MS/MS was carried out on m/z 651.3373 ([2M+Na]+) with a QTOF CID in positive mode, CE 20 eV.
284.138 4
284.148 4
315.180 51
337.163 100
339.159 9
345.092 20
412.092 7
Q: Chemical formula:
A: C17H22N4O2
Q: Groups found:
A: amide, alcohol, benzene ring
Q: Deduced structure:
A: CC1(CNC(=O)c2cnn(-c3ccccc3)n2)CCCCC1O
